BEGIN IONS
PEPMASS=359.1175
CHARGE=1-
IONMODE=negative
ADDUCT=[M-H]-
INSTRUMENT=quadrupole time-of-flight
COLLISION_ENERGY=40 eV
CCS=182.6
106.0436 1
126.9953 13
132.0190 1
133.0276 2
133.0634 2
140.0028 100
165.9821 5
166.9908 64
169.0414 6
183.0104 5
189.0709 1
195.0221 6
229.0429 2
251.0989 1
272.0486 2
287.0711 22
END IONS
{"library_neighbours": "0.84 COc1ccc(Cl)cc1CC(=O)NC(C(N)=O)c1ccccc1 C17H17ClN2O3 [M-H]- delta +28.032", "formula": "C19H21ClN2O3", "precursor_ion": "C19H20ClN2O3-", "smiles": "CCOc1c(Cl)cccc1CC(=O)NC(C)(C(N)=O)c1ccccc1"}
